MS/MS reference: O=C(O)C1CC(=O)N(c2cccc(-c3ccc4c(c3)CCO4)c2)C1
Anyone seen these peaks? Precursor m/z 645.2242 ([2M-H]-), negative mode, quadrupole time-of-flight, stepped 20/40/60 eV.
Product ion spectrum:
m/z,I %
322.1095,100
292.0990,3
278.1197,22
99.0094,6
